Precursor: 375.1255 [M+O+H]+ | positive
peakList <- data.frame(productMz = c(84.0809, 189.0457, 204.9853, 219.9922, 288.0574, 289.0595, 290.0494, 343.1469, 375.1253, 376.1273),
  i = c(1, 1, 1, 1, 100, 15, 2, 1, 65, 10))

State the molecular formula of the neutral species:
C15H23ClN4O2S
What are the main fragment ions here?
288.0574 C11H15ClN3O2S+
Can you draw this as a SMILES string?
Nc1ncc(Cl)cc1S(=O)(=O)N1CCCCC(N2CCCC2)C1
Instrument:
Bruker timsTOF Pro 2
Which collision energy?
20 eV
Collision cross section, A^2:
182.2
